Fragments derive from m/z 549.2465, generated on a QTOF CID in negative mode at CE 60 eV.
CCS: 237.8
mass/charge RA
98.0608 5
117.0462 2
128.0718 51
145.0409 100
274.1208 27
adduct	[2M-H]-
formula	C14H17N3O3
smiles	[nH]1c(=O)[nH]c2cc(CNC(=O)C3CCCOC3)ccc12
